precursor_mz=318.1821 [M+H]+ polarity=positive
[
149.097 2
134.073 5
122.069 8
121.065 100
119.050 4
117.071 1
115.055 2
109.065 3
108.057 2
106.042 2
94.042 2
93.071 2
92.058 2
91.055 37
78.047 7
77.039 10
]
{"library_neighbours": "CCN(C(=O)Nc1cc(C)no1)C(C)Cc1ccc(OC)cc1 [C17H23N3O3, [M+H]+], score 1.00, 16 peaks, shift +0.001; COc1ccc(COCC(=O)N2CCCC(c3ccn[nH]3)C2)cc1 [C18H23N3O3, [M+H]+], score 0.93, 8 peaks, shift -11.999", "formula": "C17H23N3O3", "fragments": "121.065 C8H9O+, 91.055 C7H7+, 77.039 C6H5+", "groups": "methoxy, tertiary amine, benzene ring, morpholine", "smiles": "COc1ccc(C(C)CN2CCOCC2c2nc(C)no2)cc1", "instrument": "Bruker timsTOF Pro 2", "collision_energy": "60 eV", "ccs": "176.7"}
